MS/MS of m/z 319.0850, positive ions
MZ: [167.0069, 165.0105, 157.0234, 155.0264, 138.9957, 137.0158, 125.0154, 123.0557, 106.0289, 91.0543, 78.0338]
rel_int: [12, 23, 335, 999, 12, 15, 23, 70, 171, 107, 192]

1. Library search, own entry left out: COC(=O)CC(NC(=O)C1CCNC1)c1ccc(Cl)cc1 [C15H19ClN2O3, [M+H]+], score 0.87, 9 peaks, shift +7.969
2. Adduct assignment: [M+H]+
3. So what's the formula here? C16H15ClN2O3
4. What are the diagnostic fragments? 125.0154 = chlorobenzyl; 91.0543 = benzyl/tropylium
5. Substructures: ester; amide; methoxy; benzene ring; pyridine; aryl chloride
6. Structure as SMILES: COC(=O)CC(NC(=O)c1ccccn1)c1ccc(Cl)cc1
7. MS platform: Bruker timsTOF Pro 2
8. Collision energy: 40 eV
9. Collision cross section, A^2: 176.0
